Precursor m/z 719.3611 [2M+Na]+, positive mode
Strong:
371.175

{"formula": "C19H25FN2O3", "rdbe": "8", "instrument": "Bruker timsTOF Pro 2", "collision_energy": "20/40/60 eV combined", "ccs": "263.1"}
